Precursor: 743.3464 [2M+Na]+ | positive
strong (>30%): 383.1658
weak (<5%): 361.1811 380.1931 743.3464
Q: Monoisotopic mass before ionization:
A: 360.1773
Q: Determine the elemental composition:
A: C16H23F3N4O2
Q: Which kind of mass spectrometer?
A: Bruker timsTOF Pro 2
Q: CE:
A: stepped 20/40/60 eV
Q: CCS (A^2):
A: 267.2
